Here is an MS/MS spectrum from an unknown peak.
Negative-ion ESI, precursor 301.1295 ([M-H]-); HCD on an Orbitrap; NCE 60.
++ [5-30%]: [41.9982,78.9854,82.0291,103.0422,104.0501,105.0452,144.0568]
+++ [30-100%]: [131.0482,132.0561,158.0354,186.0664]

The [M-H]- assignment implies a neutral mass of 301.1295 + 1.0073 = 302.1368 Da.
5 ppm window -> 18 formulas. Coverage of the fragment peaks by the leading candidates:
C9H19N8O2P -0.3 ppm, 77%
C10H19ClN8O -0.9 ppm, 65%
C13H20F2N4S -3.0 ppm, 55%
C15H18N4O3 -3.7 ppm, 89%
C13H17F3N4O +4.4 ppm, 68%
The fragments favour C15H18N4O3 (-3.7 ppm; RDBE 9).
Given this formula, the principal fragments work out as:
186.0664 C10H8N3O-, loss of C5H9NO2
158.0354 C8H4N3O-, loss of C7H13NO2
132.0561 C7H6N3-, loss of C8H11NO3
131.0482 C7H5N3-, loss of C8H12NO3
105.0452 C6H5N2-, loss of C9H12N2O3
82.0291 C4H4NO-, loss of C11H13N3O2
41.9982 CNO-, loss of C14H17N3O2; cyanate
Spectrum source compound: COCCN1CC(C(=O)Nc2ccc3[nH]ncc3c2)CC1=O, C15H18N4O3.
